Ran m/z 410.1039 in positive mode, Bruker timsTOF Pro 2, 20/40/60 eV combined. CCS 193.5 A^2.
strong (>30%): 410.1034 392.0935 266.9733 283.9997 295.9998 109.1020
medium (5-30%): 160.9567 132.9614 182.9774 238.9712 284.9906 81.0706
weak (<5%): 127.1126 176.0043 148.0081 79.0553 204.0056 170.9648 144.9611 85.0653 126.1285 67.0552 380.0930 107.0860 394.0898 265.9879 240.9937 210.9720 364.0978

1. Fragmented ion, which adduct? [M+H]+
2. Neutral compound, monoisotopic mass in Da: 409.0960
3. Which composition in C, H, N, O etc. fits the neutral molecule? C19H21Cl2N3O3
4. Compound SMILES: CC1(CCCO)CCCN1C(=O)c1ccc(Oc2cccc(Cl)c2Cl)nn1
5. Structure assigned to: 3-{1-[6-(2,3-dichlorophenoxy)pyridazine-3-carbonyl]-2-methylpyrrolidin-2-yl}propan-1-ol
